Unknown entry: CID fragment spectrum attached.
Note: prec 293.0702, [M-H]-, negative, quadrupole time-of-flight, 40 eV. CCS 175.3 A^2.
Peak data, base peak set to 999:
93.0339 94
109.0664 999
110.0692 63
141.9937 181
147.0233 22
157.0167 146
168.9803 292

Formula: C14H15ClN2O3
Smiles: Cc1ccc(CCC(=O)Nc2cc(Cl)c(=O)n(C)c2)o1
Name: N-(5-chloro-1-methyl-6-oxo-1,6-dihydropyridin-3-yl)-3-(5-methylfuran-2-yl)propanamide
